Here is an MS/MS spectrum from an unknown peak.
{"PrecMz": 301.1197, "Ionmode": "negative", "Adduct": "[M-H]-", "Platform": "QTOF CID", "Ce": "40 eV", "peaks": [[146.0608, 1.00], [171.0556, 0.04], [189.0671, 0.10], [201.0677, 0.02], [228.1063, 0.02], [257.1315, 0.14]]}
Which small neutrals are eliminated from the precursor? CO2 (carbon dioxide) to 257.1315
Best-fit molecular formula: C16H18N2O4
Compound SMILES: C1(C)(C(=O)O)CCN(C(=O)c2ccc3c(c2)CCC(=O)N3)C1
